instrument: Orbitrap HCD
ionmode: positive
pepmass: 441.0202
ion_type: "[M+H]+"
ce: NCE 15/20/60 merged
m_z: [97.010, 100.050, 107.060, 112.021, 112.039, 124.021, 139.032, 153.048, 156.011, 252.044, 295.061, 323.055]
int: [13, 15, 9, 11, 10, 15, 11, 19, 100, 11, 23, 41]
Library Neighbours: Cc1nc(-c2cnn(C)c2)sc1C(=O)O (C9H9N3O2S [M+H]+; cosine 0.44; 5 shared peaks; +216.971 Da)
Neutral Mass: 440.0144
Formula: C13H12N8O4S3
Fragments: 323.055 C11H11N6O4S+, 295.061 C10H11N6O3S+, 156.011 C6H6NO2S+, 112.021 C5H6NS+
Class: Lactams / Beta lactams
Groups: carboxylic acid; amide; lactam; thioether
Name: Ceftezole
Smiles: O=C(Cn1cnnn1)NC1C(=O)N2C(C(=O)O)=C(CSc3nncs3)CSC12
